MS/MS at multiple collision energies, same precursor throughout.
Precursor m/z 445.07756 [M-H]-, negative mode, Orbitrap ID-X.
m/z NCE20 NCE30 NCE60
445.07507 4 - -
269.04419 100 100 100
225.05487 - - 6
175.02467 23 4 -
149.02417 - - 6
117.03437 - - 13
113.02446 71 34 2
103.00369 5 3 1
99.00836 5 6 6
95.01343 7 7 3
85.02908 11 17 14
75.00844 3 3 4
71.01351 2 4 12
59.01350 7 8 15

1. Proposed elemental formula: C21H18O11
2. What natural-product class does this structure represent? Shikimates and Phenylpropanoids / Flavonoids / Flavones
3. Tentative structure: OC1C(O)C(Oc2cc(O)c3c(=O)cc(-c4ccc(O)cc4)oc3c2)OC(C(=O)O)C1O
4. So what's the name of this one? apigenin-7-O-glucuronide
5. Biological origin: Tanacetum parthenium, Scutellaria baicalensis, Scutellaria albida, Salvia fruticosa, among others
